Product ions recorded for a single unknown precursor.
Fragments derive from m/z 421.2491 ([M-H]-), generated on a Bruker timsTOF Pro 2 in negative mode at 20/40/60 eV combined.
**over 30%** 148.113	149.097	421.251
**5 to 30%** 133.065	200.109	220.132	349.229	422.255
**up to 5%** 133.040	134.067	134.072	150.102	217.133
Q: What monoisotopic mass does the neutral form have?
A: 422.2569
Q: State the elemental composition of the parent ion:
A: C26H33N2O3-
Q: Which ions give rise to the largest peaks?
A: 149.097 C10H13O-, 148.113 C10H14N-, 133.065 C9H9O-
Q: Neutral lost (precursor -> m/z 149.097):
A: C16H20N2O2
Q: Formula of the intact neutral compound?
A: C26H34N2O3
Q: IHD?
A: 11
Q: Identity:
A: N-benzyl-1-[2-(3-tert-butylphenoxy)propanoyl]piperidine-4-carboxamide
Q: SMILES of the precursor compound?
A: CC(Oc1cccc(C(C)(C)C)c1)C(=O)N1CCC(C(=O)NCc2ccccc2)CC1
